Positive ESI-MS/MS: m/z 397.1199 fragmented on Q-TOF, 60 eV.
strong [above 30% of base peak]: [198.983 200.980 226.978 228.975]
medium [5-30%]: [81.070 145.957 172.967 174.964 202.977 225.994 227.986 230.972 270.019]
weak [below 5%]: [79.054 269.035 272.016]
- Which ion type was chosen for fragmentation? [M+H]+
- Enter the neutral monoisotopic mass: 396.1120
- Looking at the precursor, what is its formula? C18H23Cl2N4O2+
- Which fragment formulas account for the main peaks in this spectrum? 270.019 C11H10Cl2N3O+, 226.978 C9H5Cl2N2O+, 225.994 C9H6Cl2N3+, 198.983 C8H5Cl2N2+, 81.070 C6H9+
- Deduce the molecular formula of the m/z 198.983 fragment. C8H5Cl2N2+
- Which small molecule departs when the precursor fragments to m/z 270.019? C7H13NO
- What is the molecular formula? C18H22Cl2N4O2
- Unsaturation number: 9
- Which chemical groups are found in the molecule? amide, secondary amine, pyridine, imidazole, aryl chloride
- Identify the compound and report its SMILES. O=C(Cc1cn2cc(Cl)cc(Cl)c2n1)N1CCNCCC12CCOCC2
